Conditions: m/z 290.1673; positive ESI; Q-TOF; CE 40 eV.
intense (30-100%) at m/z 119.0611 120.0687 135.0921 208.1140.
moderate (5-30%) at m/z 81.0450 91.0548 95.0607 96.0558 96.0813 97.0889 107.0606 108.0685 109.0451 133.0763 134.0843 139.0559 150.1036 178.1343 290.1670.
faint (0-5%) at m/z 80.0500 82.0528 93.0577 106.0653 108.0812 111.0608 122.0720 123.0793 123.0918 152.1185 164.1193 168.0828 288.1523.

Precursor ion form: [M+H]+
Chemical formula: C16H20FN3O
Can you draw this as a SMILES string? Fc1ccc(OCCN2CCCC(c3ccn[nH]3)C2)cc1
